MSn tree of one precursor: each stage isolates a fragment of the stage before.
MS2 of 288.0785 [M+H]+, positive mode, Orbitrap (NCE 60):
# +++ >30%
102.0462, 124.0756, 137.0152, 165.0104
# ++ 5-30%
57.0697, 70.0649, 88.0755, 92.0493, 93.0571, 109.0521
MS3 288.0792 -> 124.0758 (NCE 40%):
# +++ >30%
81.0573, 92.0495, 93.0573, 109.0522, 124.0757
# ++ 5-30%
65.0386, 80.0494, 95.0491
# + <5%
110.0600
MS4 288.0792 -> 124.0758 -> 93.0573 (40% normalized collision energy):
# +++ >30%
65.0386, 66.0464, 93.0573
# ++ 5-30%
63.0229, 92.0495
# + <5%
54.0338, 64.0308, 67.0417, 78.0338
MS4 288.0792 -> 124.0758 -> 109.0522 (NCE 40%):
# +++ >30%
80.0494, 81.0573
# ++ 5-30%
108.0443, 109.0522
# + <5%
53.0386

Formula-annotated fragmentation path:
C16H15ClNO2+ -(C9H5ClO)-> C7H10NO+ -(CH3O)-> C6H7N+
C16H15ClNO2+ -(C9H5ClO)-> C7H10NO+ -(CH3)-> C6H7NO+
formula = C16H14ClNO2
smiles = c1(NC(=O)C=Cc2ccc(Cl)cc2)cccc(OC)c1
